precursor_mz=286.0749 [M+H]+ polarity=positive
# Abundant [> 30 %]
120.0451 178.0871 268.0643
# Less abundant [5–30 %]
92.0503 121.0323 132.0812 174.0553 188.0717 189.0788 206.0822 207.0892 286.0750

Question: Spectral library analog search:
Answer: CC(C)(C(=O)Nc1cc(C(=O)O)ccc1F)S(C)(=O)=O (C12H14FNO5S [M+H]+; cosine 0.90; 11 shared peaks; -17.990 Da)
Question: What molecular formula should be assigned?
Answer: C12H15NO5S
Question: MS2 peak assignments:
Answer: 268.0643 C12H14NO4S+, 207.0892 C11H13NO3+, 206.0822 C11H12NO3+, 189.0788 C11H11NO2+, 188.0717 C11H10NO2+, 178.0871 C10H12NO2+, 120.0451 C7H6NO+, 92.0503 C6H6N+
Question: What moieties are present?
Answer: carboxylic acid, amide, sulfone, benzene ring
Question: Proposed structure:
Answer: CC(C)(C(=O)Nc1cccc(C(=O)O)c1)S(C)(=O)=O
Question: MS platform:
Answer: Bruker timsTOF Pro 2
Question: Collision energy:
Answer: stepped 20/40/60 eV
Question: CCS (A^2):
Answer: 165.3
